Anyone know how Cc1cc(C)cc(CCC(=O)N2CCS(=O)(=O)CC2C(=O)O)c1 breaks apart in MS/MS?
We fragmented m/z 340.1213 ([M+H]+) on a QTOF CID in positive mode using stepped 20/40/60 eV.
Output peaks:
over 30% | 119.0858; 133.1018; 161.0965
5 to 30% | 91.0548; 105.0703; 117.0705; 131.0865; 134.0270
Ion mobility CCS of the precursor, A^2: 179.5
